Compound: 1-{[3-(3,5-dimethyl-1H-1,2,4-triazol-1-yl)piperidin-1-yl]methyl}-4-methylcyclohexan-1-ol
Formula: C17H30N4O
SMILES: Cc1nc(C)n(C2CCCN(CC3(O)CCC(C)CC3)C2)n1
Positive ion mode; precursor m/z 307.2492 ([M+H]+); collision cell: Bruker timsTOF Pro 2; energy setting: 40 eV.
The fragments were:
67.054 = 92
81.070 = 57
82.065 = 26
84.081 = 454
85.065 = 28
96.081 = 146
98.096 = 48
100.076 = 50
102.091 = 78
109.102 = 362
114.092 = 174
150.129 = 84
180.175 = 21
192.175 = 655
210.186 = 999
CCS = 173.9
